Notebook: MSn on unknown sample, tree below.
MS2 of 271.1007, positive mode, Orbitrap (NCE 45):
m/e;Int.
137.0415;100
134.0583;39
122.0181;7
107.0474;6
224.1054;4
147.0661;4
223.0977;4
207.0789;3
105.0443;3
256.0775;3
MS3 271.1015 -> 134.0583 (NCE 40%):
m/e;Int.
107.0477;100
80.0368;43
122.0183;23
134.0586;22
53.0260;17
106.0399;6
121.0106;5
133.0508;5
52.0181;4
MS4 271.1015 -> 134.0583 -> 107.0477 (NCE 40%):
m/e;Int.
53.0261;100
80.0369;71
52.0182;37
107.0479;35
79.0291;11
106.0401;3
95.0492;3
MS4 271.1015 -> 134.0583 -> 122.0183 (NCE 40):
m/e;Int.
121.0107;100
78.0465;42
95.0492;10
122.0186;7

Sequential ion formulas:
C14H15N4S+ -(C8H9S)-> C6H6N4+ -(CHN)-> C5H5N3+
Which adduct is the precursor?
[M+H]+
State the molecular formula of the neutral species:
C14H14N4S
Enter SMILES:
CSc1ccc(CNc2cnc3[nH]ncc3c2)cc1
